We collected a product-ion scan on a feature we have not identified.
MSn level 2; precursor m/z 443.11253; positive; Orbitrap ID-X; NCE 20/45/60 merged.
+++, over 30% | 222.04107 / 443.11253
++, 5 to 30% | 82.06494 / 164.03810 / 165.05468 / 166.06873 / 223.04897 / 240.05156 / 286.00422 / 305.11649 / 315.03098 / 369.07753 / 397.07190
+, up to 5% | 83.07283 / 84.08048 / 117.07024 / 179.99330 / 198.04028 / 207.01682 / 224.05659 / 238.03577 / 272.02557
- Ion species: [M+H]+
- Formula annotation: C19H26N2O4S3
- Give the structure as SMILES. CCOC(=O)C1CCN(S(=O)(=O)c2cc(-c3nc(C(C)(C)C)cs3)cs2)CC1
- Proposed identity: ETHYL 1-{[4-(4-TERT-BUTYL-1,3-THIAZOL-2-YL)THIOPHEN-2-YL]SULFONYL}PIPERIDINE-4-CARBOXYLATE
